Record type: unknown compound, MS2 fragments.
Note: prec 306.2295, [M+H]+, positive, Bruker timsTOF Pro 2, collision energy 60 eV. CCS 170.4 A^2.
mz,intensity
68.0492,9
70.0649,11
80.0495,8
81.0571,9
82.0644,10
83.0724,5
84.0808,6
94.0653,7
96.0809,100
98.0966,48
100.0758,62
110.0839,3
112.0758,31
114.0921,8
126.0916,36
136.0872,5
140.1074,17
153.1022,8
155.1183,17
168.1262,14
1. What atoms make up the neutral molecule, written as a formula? C16H27N5O
2. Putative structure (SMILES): n1nc(CN2CCC(N3CCOCC3)C2C)n2c1CCCC2
